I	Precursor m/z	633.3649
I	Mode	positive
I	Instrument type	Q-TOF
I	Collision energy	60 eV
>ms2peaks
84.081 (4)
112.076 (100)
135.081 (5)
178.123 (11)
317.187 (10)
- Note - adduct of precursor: [2M+H]+
- Monoisotopic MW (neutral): 316.1787
- Give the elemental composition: C18H24N2O3
- Which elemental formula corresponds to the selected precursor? C36H49N4O6+
- Fragment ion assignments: 317.187 C18H25N2O3+; 178.123 C11H16NO+; 112.076 C6H10NO+
- Present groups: amide, lactam, methoxy, benzene ring
- Inferred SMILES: COc1ccc2c(c1)N(C(=O)C1CCCC(=O)N1C)CCCC2
